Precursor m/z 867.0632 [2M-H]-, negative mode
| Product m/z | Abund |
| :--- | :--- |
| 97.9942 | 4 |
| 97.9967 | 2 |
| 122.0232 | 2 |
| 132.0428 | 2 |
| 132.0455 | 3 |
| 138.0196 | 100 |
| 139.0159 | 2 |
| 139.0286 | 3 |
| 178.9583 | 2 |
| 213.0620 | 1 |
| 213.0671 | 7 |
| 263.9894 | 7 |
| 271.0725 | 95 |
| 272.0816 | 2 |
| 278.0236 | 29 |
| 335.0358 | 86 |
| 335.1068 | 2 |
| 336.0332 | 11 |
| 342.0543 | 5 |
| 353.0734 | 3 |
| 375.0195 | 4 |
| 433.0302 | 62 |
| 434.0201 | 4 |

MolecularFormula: C17H14N4O6S2. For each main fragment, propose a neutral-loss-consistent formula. 271.0725 C14H11N2O4-, 138.0196 C6H4NO3-, 97.9942 C3H2N2S-. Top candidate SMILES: O=C(COc1ccc([N+](=O)[O-])cc1)Nc1ccc(S(=O)(=O)Nc2nccs2)cc1. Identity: 2-(4-nitrophenoxy)-N-{4-[(1,3-thiazol-2-yl)sulfamoyl]phenyl}acetamide. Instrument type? Bruker timsTOF Pro 2. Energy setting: 60 eV. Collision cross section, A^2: 280.0.
